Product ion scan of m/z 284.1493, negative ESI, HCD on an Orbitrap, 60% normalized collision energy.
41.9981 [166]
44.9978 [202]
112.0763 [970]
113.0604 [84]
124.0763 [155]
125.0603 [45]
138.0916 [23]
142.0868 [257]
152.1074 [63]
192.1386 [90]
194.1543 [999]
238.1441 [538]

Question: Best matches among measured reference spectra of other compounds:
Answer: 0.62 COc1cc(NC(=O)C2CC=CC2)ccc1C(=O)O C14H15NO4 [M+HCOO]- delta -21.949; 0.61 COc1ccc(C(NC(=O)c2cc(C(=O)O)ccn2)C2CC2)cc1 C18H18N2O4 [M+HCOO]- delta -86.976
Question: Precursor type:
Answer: [M+HCOO]-
Question: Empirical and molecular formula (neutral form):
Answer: C13H21NO3
Question: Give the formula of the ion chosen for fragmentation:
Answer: C14H22NO5-
Question: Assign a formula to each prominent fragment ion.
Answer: 238.1441 C13H20NO3-; 194.1543 C12H20NO-; 192.1386 C12H18NO-; 142.0868 C7H12NO2-; 124.0763 C7H10NO-; 112.0763 C6H10NO-; 44.9978 CHO2-; 41.9981 CNO-
Question: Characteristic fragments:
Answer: 41.9981 = cyanate
Question: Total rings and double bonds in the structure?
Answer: 4
Question: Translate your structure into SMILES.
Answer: O=C(O)C1CCC(NC(=O)C2CCCC2)CC1
Question: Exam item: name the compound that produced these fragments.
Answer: 4-cyclopentaneamidocyclohexane-1-carboxylic acid
